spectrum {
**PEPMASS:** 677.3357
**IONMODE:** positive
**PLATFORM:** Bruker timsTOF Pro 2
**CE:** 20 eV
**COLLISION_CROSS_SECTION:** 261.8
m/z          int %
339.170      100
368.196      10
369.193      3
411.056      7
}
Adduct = [2M+H]+
Neutral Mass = 338.1630
Formula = C20H22N2O3
